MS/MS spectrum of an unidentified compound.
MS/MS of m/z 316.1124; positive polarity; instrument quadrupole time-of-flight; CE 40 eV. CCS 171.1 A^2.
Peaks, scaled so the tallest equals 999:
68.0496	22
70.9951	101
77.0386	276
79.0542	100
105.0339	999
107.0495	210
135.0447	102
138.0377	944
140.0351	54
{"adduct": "[M+H]+", "formula": "C16H17N3O2S", "smiles": "O=C(CNC(=O)c1ccccc1)NCc1csc(C2CC2)n1"}
